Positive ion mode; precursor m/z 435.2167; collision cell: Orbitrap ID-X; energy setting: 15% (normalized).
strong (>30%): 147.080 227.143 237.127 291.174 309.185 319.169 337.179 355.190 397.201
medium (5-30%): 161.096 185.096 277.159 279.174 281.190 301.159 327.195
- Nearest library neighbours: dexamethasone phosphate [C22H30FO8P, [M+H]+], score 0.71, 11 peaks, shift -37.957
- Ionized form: [M+H]+
- Anyone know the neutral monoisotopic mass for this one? 434.2105
- Formulas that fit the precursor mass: C19H34N2O7S (+1.7 ppm), C24H31FO6 (-2.4 ppm), C17H37ClFN2O5P (-4.2 ppm); 72 CHNOPSFCl formulas within 5 ppm
- What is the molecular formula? C24H31FO6
- Formula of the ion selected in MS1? C24H32FO6+
- What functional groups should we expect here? ester; ketone; alcohol; steroid-type tetracycle
- Which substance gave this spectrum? Dexamethasone acetate
- Give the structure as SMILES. CC(=O)OCC(=O)C1(O)C(C)CC2C3CCC4=CC(=O)C=CC4(C)C3(F)C(O)CC21C
